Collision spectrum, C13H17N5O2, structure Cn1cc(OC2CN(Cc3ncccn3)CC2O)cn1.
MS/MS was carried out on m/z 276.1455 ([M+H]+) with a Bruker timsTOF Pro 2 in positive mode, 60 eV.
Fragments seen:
66.034/5 | 68.050/7 |
80.050/16 | 81.045/14 |
82.066/24 | 93.045/31 |
94.053/100 | 95.061/24 |
120.056/4 | 122.072/47 |
160.088/7 | 162.103/10
